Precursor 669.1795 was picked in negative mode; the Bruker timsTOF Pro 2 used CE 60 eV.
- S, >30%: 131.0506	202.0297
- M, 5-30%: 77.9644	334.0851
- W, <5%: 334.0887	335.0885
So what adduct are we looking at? [2M-H]-. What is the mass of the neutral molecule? 335.0940. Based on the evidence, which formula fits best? C15H17N3O4S. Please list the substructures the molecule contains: phenol, sulfonamide, benzene ring, pyrazole. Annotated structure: O=S(=O)(NC1CCc2c(O)cccc21)c1cnn2c1OCCC2.
